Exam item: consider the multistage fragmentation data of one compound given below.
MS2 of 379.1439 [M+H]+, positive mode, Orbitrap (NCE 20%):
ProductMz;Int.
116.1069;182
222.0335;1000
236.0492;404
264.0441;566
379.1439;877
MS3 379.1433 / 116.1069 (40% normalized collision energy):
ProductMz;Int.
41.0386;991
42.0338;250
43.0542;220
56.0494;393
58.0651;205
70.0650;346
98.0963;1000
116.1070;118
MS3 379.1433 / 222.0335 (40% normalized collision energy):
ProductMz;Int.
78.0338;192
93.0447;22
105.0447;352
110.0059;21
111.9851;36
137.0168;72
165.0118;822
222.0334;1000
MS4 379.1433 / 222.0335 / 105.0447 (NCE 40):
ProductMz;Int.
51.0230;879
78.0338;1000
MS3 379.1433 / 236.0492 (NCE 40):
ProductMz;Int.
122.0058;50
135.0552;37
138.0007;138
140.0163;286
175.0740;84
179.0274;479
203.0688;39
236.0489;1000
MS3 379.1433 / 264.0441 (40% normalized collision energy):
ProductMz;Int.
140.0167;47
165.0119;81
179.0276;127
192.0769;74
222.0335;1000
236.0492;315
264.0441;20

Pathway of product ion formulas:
C17H23N4O4S+, minus C11H9N3O3S gives C6H14NO+
C17H23N4O4S+, minus C8H15NO2 gives C9H8N3O2S+
C17H23N4O4S+, minus C7H13NO2 gives C10H10N3O2S+
C17H23N4O4S+, minus C6H13NO gives C11H10N3O3S+
- Molecular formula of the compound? C17H22N4O4S
- Please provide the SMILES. CC1CN(C(=O)CSc2ccnc3c2c(=O)n(C)c(=O)n3C)CC(C)O1
